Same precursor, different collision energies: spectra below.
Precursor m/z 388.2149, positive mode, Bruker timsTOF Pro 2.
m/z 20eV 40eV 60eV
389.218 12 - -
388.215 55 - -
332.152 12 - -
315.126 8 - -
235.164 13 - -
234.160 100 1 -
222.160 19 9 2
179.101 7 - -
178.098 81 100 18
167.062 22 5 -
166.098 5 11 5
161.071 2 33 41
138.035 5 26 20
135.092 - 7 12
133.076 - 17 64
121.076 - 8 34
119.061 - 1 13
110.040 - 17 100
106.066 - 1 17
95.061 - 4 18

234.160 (C13H20N3O+) dominates at low energy and 110.040 (C6H5FN+) at high energy.
Q: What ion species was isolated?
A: [M+H]+
Q: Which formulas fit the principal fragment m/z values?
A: 332.152 C16H19FN5O2+, 234.160 C13H20N3O+, 222.160 C12H20N3O+, 178.098 C9H12N3O+, 167.062 C8H8FN2O+, 166.098 C8H12N3O+, 161.071 C9H9N2O+, 138.035 C7H5FNO+
Q: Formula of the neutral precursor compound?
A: C20H26FN5O2
Q: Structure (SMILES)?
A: Cn1cc(C2C(CNC(=O)Cc3ccc(F)cn3)CC(=O)N2C(C)(C)C)cn1
